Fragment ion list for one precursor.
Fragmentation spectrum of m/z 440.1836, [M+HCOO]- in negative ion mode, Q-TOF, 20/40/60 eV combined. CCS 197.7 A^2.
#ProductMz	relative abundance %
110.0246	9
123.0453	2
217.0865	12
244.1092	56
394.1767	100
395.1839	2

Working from [M+HCOO]-: M = 440.1836 - 44.9982 = 395.1854 Da.
Elemental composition C22H25N3O4 (+2.3 ppm, RDBE 12), picked from 83 formulas within 10 ppm.
Diagnostic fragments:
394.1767 C22H24N3O4-, loss of formic acid from the adduct (CH2O2)
217.0865 C13H13O3-, loss of C10H13N3O3
Solution: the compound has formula C22H25N3O4 and SMILES COc1ccc2c(C)c(CCC(=O)N3CCCCC3c3cn[nH]c3)c(=O)oc2c1.
